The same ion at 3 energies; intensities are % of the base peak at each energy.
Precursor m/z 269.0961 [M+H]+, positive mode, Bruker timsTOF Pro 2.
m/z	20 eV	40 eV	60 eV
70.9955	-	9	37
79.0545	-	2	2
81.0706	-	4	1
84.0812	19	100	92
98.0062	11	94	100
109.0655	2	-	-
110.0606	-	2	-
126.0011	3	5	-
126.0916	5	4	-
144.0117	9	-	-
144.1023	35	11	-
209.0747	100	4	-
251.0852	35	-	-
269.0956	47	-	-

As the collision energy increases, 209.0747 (C10H13N2OS+) gives way to 98.0062 (C4H4NS+) as the dominant ion.
What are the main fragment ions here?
251.0852 C12H15N2O2S+; 209.0747 C10H13N2OS+; 144.1023 C7H14NO2+; 98.0062 C4H4NS+; 84.0812 C5H10N+
Based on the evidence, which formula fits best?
C12H16N2O3S
Which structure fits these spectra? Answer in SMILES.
O=C(O)CC1CCCCN1C(=O)Cc1cscn1
